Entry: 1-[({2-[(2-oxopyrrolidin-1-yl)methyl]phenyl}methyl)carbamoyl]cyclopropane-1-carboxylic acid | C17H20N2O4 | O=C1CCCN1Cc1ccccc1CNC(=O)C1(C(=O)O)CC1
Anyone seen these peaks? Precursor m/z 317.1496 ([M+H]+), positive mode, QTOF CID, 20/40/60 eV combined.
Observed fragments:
105.0709 999 C8H9+
188.1079 955 C12H14NO+
317.1499 352 C17H21N2O4+
232.0975 119 C13H14NO3+
214.0869 118 C13H12NO2+
299.1398 61 C17H19N2O3+
97.0290 58 C5H5O2+
103.0550 56 C8H7+
Collision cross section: 173.1
